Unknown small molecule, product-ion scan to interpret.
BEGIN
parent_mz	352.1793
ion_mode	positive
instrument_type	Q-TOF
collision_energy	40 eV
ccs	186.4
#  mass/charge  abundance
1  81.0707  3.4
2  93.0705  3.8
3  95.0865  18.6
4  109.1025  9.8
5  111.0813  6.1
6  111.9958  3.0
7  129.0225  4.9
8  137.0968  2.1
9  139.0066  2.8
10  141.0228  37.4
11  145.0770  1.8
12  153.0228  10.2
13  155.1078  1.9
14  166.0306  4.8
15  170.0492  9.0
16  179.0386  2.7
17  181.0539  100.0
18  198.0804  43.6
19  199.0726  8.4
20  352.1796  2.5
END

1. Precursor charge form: [M+H]+
2. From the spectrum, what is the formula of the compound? C18H26ClN3O2
3. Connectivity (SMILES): CCC1CC(CC(=O)NC2CCN(c3ncccc3Cl)C2)CCO1
